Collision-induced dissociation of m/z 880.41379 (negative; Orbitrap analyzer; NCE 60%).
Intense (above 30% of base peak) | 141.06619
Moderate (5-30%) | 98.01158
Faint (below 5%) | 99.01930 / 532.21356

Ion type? [M-H]-. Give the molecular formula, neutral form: C49H55N9O7. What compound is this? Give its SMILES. C(=O)(NC(C(=O)N1CCCC1c1ncc(-c2ccc3c(c2)cc2n3C(c3ccccc3)Oc3cc(-c4cnc(C5CCCN5C(=O)C(NC(=O)OC)C(C)C)[nH]4)ccc3-2)[nH]1)C(C)C)OC. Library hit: Elbasvir.
